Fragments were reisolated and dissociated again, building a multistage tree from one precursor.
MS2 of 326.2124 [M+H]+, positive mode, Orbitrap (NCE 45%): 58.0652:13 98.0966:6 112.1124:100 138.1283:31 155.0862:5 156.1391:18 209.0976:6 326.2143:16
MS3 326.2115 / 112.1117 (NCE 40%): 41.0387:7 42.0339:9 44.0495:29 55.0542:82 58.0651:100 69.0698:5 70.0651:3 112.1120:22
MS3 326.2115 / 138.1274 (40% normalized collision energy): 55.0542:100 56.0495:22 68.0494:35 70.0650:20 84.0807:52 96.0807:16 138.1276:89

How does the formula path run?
C21H28NO2+, minus C14H14O2 gives C7H14N+
C21H28NO2+, minus C12H12O2 gives C9H16N+
Anyone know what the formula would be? C21H27NO2. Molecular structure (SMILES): OC(COc1ccccc1-c1ccccc1)CN1CCCCCC1.
